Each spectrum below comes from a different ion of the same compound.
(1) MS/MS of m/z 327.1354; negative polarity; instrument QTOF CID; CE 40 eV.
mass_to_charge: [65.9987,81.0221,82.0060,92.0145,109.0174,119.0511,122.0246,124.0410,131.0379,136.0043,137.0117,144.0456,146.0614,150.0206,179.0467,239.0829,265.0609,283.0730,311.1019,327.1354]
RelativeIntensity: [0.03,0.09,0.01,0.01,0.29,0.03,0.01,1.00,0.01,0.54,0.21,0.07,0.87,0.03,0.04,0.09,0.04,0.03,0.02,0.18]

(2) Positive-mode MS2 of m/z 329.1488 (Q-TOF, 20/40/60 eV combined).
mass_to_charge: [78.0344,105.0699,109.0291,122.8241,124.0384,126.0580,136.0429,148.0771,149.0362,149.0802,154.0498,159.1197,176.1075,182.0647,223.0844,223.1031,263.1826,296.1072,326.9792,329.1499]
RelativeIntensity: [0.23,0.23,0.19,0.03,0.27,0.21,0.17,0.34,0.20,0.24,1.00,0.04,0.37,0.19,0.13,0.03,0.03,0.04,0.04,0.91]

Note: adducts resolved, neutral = 328.1427 from 327.1354 as [M-H]-, 328.1415 from 329.1488 as [M+H]+.
formula: C18H20N2O4
fragments: from the [M-H]- precursor, 146.0614 C9H8NO-, 137.0117 C6H3NO3-, 136.0043 C6H2NO3-, 124.0410 C6H6NO2-, 109.0174 C5H3NO2-
smiles: CCOc1ccc2c(c1)CCN(C(=O)c1c[nH]c(=O)cc1OC)C2
